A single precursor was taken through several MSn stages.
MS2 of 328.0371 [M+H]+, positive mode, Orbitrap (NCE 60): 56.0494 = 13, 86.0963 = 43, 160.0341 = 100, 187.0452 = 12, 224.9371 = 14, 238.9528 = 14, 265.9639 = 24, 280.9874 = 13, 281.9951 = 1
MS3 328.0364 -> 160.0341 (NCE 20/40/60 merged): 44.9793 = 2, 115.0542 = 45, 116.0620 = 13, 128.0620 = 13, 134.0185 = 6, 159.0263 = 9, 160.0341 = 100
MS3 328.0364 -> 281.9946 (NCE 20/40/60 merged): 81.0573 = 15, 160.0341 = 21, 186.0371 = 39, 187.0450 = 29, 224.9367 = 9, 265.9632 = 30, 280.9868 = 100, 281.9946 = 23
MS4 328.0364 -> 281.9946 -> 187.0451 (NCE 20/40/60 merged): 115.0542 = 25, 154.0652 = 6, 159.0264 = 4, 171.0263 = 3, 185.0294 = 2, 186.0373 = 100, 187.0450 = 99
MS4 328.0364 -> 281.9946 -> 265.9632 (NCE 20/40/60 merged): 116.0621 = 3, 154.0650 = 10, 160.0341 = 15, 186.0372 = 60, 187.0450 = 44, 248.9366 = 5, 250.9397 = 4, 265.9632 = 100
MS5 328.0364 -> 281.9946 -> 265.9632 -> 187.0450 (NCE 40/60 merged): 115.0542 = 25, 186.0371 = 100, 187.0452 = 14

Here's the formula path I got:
C14H19BrNOS+ -(C4H11BrNO)-> C10H8S+
C14H19BrNOS+ -(C2H6O)-> C12H13BrNS+ -(CH4)-> C11H9BrNS+
FORMULA	C14H18BrNOS
SMILES	CCN(CC)CC(O)c1cc2cc(Br)ccc2s1
